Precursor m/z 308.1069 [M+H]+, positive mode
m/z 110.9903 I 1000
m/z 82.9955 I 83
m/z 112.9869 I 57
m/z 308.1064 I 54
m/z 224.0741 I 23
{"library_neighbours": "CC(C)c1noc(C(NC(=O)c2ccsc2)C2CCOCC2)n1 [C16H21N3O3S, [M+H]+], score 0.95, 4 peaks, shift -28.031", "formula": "C14H17N3O3S", "precursor_ion": "C14H18N3O3S+", "fragments": "110.9903 C5H3OS+, 82.9955 C4H3S+", "smiles": "C1CC(C(NC(=O)c2ccsc2)c2nc(C)no2)CCO1", "instrument": "Bruker timsTOF Pro 2", "collision_energy": "20/40/60 eV combined", "ccs": "167.9"}
